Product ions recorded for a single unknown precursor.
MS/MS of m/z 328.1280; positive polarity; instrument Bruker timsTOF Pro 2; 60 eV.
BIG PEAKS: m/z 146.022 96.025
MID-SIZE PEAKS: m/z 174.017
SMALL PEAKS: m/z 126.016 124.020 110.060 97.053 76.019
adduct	[M+H]+
formula	C15H16F3N3O2
name	(4aR,7aS)-6-methyl-1-[2-(trifluoromethyl)pyridine-3-carbonyl]-octahydro-1H-pyrrolo[3,4-b]pyridin-5-one
smiles	N1(C(=O)c2cccnc2C(F)(F)F)CCCC2C(=O)N(C)CC21
